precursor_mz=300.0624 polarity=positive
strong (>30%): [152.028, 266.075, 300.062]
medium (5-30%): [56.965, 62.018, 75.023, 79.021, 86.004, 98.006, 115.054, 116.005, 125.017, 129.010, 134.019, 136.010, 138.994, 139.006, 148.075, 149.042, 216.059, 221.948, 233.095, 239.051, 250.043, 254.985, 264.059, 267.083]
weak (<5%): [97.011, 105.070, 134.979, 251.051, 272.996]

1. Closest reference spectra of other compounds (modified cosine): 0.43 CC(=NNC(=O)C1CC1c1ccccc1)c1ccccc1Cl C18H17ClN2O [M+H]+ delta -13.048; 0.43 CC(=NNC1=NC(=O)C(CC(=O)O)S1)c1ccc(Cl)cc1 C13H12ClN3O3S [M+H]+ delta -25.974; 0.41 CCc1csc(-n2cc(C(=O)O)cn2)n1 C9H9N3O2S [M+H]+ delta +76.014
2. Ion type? [M+H-H2O]+
3. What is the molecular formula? C15H15N3OS2
4. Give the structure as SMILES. OC(CNc1nc2cnccc2s1)(c1cccs1)C1CC1
5. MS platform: Orbitrap ID-X, MSn scans merged into one pseudo-MS2
6. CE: merged NCE 20/30/40/60
